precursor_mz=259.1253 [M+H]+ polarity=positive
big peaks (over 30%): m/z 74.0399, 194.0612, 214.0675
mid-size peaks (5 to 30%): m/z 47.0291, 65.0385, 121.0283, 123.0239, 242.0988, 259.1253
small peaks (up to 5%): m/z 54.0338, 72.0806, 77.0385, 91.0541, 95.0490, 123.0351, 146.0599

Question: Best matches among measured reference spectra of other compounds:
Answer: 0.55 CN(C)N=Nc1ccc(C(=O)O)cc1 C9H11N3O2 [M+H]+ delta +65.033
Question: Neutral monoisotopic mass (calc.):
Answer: 258.1180
Question: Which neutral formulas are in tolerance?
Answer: C12H16F2N2O2 (+0.2 ppm), C13H20FO2P (-1.8 ppm), C17H19Cl (+1.9 ppm), C14H20ClFO (-2.5 ppm), C7H17ClF2N6 (+3.5 ppm); 8 CHNOPSFCl formulas within 5 ppm
Question: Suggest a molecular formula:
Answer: C12H16F2N2O2
Question: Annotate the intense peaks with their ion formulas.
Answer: 242.0988 C12H14F2NO2+, 214.0675 C10H10F2NO2+, 194.0612 C10H9FNO2+, 121.0283 C7H5O2+, 65.0385 C5H5+
Question: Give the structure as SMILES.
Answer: CCNCCNC(=O)c1ccccc1OC(F)F
Question: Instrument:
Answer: Orbitrap ID-X, MSn scans merged into one pseudo-MS2
Question: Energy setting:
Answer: stepped or merged NCE 20/30/40/60
